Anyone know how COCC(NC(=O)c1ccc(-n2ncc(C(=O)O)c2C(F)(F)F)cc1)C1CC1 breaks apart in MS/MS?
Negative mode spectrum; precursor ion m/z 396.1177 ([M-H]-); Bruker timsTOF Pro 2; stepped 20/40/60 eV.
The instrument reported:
352.1270:100 233.1293:18 92.0507:9 325.1176:8 305.1108:5
